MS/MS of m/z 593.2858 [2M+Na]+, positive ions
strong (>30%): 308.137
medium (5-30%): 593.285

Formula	C16H19N3O2
Instrument	Bruker timsTOF Pro 2
Collision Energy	20 eV
Ccs	260.8
